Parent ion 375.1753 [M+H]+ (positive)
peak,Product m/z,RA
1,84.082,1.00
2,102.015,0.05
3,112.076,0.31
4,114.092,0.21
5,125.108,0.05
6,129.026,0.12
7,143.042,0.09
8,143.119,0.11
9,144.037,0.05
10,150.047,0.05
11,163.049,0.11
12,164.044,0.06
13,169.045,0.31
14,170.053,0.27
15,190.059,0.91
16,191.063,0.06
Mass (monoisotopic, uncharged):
374.1678
What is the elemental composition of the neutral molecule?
C15H21F3N6O2
Note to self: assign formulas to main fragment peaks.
190.059 C7H7F3N3+; 170.053 C7H6F2N3+; 164.044 C5H5F3N3+; 143.119 C7H15N2O+; 129.026 C5H3F2N2+; 114.092 C6H12NO+; 112.076 C6H10NO+; 84.082 C5H10N+
Structure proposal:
CNC(=O)C1CCCN(C(=O)NCCNc2nccc(C(F)(F)F)n2)C1
Instrument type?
Bruker timsTOF Pro 2
Which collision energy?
60 eV
Collision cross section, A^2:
182.0
